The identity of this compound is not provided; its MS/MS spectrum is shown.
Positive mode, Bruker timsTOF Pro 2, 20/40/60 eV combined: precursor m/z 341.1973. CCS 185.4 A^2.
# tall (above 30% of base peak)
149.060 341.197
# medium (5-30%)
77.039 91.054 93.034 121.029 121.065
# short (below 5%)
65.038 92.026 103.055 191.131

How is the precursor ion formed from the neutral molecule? [M+H]+. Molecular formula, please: C19H24N4O2. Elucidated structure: c1(C2CC2)nc(C2CCN(C(=O)c3cccc(OCC)c3)CC2)n[nH]1.
